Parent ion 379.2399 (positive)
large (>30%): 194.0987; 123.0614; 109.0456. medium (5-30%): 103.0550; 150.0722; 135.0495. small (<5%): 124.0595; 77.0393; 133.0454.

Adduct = [M+H]+
Candidate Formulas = C21H31FN2O3 (+2.0 ppm), C18H36Cl2N4 (+2.4 ppm), C24H30N2O2 (+5.0 ppm); 35 CHNOPSFCl formulas within 10 ppm
Formula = C21H31FN2O3
Fragments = 194.0987 C11H13FNO+; 150.0722 C9H9FN+; 135.0495 C8H6FN+; 109.0456 C7H6F+
Diagnostic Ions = 109.0456 = fluorobenzyl
Smiles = CC(C)CC1CC(NC(=O)C(c2cccc(F)c2)N2CCOCC2)CCO1
Name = 2-(3-fluorophenyl)-N-[2-(2-methylpropyl)oxan-4-yl]-2-(morpholin-4-yl)acetamide
Instrument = Bruker timsTOF Pro 2
Collision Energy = 60 eV
Ccs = 197.9
